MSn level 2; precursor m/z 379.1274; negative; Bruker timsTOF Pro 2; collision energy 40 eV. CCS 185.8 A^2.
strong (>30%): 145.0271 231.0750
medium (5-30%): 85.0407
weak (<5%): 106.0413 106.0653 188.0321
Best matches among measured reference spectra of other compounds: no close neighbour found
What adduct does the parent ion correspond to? [M-H]-
Best-fit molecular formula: C19H19F3N2O3
Looking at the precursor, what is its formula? C19H18F3N2O3-
Annotate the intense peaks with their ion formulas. 231.0750 C10H10F3N2O-; 145.0271 C7H4F3-; 106.0413 C7H6O-; 85.0407 C3H5N2O-
Tentative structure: COc1ccc(CC(=O)NCCNC(=O)c2ccc(C(F)(F)F)cc2)cc1
